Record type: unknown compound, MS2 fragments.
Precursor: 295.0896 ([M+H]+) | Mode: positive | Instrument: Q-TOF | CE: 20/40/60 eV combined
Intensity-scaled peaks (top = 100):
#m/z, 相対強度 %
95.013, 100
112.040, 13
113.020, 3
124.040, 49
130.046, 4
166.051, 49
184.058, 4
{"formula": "C14H12F2N2O3", "smiles": "O=C(CCNC(=O)c1ccco1)Nc1ccc(F)c(F)c1"}
